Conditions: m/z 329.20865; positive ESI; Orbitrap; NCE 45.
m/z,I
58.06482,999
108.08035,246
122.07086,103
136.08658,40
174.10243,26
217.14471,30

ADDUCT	[M+H]+
FORMULA	C17H24N6O
PRECURSOR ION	C17H25N6O+
FRAGMENTS	217.14471 C12H17N4+; 136.08658 C7H10N3+; 122.07086 C6H8N3+; 108.08035 C7H10N+; 58.06482 C3H8N+
SMILES	Cc1ccc(N2CC3CN(Cc4nc(C(C)C)no4)CC3C2)nn1
